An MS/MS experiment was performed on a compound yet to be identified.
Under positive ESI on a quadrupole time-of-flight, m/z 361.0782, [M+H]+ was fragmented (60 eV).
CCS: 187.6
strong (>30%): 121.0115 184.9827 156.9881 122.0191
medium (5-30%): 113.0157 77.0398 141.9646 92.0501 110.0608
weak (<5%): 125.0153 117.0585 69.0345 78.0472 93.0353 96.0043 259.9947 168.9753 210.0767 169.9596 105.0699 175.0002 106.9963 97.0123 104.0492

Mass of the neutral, [M+H]+ basis: 361.0782 - 1.0073 = 360.0709 Da
Of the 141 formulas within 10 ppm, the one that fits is C18H17ClN2O2S (+2.8 ppm, RDBE 11).
Fragments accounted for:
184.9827 C8H6ClOS+, loss of C10H12N2O
156.9881 C7H6ClS+, loss of C11H12N2O2
141.9646 C6H3ClS+, loss of C12H15N2O2
125.0153 C7H6Cl+, loss of C11H12N2O2S; chlorobenzyl
122.0191 C7H6S+, loss of C11H12ClN2O2
121.0115 C7H5S+, loss of C11H13ClN2O2
113.0157 C6H6Cl+, loss of C12H12N2O2S
92.0501 C6H6N+, loss of C12H12ClNO2S
77.0398 C6H5+, loss of C12H13ClN2O2S; phenyl
Candidate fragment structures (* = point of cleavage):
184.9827 *C(=O)c1cc(SC)ccc1Cl
156.9881 *c1cc(SC)ccc1Cl
141.9646 *Sc1ccc(Cl)c(*)c1
122.0191 *c1ccc(SC)cc1*
Result: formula C18H17ClN2O2S, SMILES CSc1ccc(Cl)c(C(=O)Nc2cccc(NC(=O)C3CC3)c2)c1
